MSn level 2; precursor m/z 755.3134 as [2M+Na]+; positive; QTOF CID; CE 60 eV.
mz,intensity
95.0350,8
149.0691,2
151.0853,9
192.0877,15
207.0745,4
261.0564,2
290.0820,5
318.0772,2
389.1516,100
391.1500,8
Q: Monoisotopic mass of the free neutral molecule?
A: 366.1613
Q: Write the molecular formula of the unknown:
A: C18H26N2O4S
Q: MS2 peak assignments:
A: 290.0820 C13H17NNaO3S+, 151.0853 C6H12N2NaO+
Q: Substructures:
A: amide; sulfone; benzene ring; pyrrolidine
Q: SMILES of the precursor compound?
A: Cc1cc(C)c(C)c(S(=O)(=O)CC(=O)NCC(=O)N2CCCC2)c1C
